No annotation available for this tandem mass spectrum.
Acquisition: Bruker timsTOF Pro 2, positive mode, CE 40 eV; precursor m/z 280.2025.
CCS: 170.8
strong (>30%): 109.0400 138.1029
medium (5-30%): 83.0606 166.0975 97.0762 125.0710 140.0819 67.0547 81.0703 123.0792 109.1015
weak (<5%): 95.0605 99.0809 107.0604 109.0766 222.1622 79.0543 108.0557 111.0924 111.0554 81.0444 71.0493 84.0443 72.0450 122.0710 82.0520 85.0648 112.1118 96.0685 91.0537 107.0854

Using [M+H]+, the arithmetic 280.2025 - 1.0073 gives 279.1952 Da for M.
Filtering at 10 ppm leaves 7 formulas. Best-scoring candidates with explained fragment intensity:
C15H25N3O2 +2.0 ppm, 100%
C10H26ClN7 +5.0 ppm, 31%
C8H22FN9O +7.5 ppm, 27%
C15H25N3O2 is favoured by the fragmentation data (+2.0 ppm; RDBE 5).
Fragment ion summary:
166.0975 C8H12N3O+, loss of C7H14O
140.0819 C6H10N3O+, loss of C9H16O
138.1029 C7H12N3+, loss of C8H14O2
109.0400 C5H5N2O+, loss of C10H21NO
83.0606 C4H7N2+, loss of C11H19NO2
81.0703 C6H9+, loss of C9H17N3O2
67.0547 C5H7+, loss of C10H19N3O2
Cleavage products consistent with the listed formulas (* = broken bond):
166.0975 *CC(*)N(C)C(=O)c1ccnn1C
140.0819 *N(C)C(=O)c1ccnn1C
109.0400 *C(=O)c1ccnn1C
83.0606 *c1ccnn1C
Pretty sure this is CCC1(CC)C(OC)CC1N(C)C(=O)c1ccnn1C - formula checks out as C15H25N3O2.
